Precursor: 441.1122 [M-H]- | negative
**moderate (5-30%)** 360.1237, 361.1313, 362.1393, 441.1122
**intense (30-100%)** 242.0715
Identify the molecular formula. C23H18N6O2S
Can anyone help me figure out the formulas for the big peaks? 362.1393 C23H16N5-; 361.1313 C23H15N5-; 360.1237 C23H14N5-
Predicted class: Pyrimidines and pyrimidine derivatives
Output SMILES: c1ccccc1-c1cccc(-c2nc(Nc3ccc(S(N)(=O)=O)cc3)nc3nc[nH]c23)c1
Known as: CDK2 inhibitor 73
MS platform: Orbitrap ID-X
Collision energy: NCE 60%
